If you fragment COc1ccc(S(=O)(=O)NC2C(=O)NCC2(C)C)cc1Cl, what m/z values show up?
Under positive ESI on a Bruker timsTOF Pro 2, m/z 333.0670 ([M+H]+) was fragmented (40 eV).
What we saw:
72.082/4 [C4H10N+];77.040/31 [C6H5+];79.019/2 [C5H3O+];107.013/6;111.000/36 [C6H4Cl+];113.016/11;125.987/32;139.007/3;141.011/67 [C7H6ClO+];157.006/44 [C5H5N2O2S+];160.983/6 [C6H6ClOS+];169.017/16;188.978/100 [C7H6ClO2S+];204.973/16 [C7H6ClO3S+]
